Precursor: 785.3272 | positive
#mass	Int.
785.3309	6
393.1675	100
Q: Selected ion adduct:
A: [2M+H]+
Q: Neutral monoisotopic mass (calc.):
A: 392.1597
Q: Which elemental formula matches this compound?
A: C20H20N6O3
Q: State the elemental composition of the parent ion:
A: C40H41N12O6+
Q: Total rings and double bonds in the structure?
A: 14
Q: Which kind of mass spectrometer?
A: Bruker timsTOF Pro 2
Q: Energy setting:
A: 20 eV
Q: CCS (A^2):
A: 263.3
